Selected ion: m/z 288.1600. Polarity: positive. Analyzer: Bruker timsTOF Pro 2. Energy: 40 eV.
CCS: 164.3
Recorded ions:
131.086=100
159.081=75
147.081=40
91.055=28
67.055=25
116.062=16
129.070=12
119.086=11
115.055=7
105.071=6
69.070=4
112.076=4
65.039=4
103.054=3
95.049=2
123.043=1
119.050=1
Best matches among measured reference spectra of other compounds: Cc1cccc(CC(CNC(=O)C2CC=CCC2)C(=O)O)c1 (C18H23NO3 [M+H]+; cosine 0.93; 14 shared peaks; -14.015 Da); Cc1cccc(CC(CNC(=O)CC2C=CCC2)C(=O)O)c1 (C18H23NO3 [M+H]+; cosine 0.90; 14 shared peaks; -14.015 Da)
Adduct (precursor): [M+H]+
Formulas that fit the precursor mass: C9H23ClFN5O2 (+1.0 ppm), C17H21NO3 (+2.0 ppm), C7H19F2N7O3 (+3.4 ppm), C7H22FN7O2S (-4.3 ppm), C11H23F2NO5 (-5.9 ppm); 16 CHNOPSFCl formulas within 10 ppm
What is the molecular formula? C17H21NO3
Any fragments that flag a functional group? 91.055 = benzyl/tropylium
Propose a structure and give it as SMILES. Cc1cccc(CC(CNC(=O)C2CC=CC2)C(=O)O)c1
